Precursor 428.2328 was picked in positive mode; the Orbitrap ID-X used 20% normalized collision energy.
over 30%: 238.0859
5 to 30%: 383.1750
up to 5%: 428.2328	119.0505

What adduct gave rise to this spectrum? [M+H]+. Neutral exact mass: 427.2260. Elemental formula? C27H29N3O2. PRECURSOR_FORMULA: C27H30N3O2+. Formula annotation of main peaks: 383.1750 C25H23N2O2+, 238.0859 C15H12NO2+. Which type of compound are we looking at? Benzene and substituted derivatives / Anilides. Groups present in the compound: amide, tertiary amine, benzene ring. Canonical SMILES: Cc1ccccc1C(=O)Nc1ccc(C(=O)N2CCCC(N(C)C)c3ccccc32)cc1. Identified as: Mozavaptan.
